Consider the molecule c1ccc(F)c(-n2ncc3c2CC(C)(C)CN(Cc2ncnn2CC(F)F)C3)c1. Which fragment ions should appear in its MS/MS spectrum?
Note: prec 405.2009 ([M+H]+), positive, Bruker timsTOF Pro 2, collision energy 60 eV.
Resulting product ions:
strong (>30%): 162.0718 189.0827 214.0896 229.1141
medium (5-30%): 108.0817 122.0408 136.0560 148.0566 174.0592 175.0687 177.0829 187.0736 188.0822 199.0665 200.0763 201.0824 202.1024 203.0997 213.0824 243.1293
